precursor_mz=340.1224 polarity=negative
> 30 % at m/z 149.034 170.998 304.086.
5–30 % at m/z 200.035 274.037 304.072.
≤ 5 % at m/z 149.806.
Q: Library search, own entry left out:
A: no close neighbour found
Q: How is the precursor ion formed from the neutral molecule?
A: [M-H]-
Q: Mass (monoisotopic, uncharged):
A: 341.1297
Q: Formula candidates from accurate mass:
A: C16H23NO5S (-0.1 ppm), C17H25ClNO2P (-4.3 ppm), C11H21ClFN5O4 (+9.0 ppm); 55 CHNOPSFCl formulas within 10 ppm
Q: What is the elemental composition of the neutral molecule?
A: C16H23NO5S
Q: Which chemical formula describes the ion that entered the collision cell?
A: C16H22NO5S-
Q: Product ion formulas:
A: 170.998 C6H5NO3S-
Q: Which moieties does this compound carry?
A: carboxylic acid, sulfonamide, benzene ring
Q: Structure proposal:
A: CCOc1cccc(S(=O)(=O)NCC2CCC(C(=O)O)CC2)c1
Q: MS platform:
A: Bruker timsTOF Pro 2
Q: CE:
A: 40 eV
Q: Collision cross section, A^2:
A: 193.8
